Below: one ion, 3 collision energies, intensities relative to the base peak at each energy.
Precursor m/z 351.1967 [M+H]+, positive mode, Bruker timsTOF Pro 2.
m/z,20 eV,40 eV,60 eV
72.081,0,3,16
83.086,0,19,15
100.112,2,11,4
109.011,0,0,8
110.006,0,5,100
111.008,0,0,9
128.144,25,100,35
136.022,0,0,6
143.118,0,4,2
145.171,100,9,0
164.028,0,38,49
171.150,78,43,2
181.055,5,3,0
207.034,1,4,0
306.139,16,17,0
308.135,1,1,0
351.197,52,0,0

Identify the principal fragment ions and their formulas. 306.139 C14H20N5OS+; 171.150 C9H19N2O+; 164.028 C7H6N3S+; 145.171 C8H21N2+; 128.144 C8H18N+; 100.112 C6H14N+; 83.086 C6H11+; 72.081 C4H10N+
Anyone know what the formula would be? C16H26N6OS
Structure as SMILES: CC(C)CC(CN(C)C)NC(=O)NCc1nc(-c2cccs2)n[nH]1
What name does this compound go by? 3-[1-(dimethylamino)-4-methylpentan-2-yl]-1-{[3-(thiophen-2-yl)-1H-1,2,4-triazol-5-yl]methyl}urea
